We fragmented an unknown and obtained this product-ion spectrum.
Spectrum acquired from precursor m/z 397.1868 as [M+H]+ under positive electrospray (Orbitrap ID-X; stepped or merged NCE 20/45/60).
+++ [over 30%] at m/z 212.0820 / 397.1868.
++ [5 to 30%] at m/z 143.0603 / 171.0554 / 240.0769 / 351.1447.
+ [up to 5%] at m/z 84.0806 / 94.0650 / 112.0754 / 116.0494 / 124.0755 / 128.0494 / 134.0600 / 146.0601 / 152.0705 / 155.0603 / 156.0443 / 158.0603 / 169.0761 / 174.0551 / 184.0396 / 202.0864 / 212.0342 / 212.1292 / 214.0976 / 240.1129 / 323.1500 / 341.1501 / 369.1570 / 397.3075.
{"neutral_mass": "396.1798", "precursor_ion": "C21H25N4O4+", "formula": "C21H24N4O4", "rdbe": "12", "smiles": "CCOC(=O)C1CCCN(C(=O)Cn2ccc3ccc(-c4nnc(C)o4)cc32)C1", "name": "ETHYL 1-{2-[6-(5-METHYL-1,3,4-OXADIAZOL-2-YL)-1H-INDOL-1-YL]ACETYL}PIPERIDINE-3-CARBOXYLATE"}
